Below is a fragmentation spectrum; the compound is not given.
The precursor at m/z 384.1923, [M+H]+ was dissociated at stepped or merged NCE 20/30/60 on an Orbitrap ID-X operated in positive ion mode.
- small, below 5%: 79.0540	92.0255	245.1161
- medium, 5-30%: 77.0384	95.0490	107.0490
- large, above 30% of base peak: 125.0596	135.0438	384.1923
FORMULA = C21H25N3O4
CLASS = Anilides
SMILES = c1(C(=O)Nc2cc(C(=O)OC)ccc2N2CCN(C)CC2)cccc(OC)c1
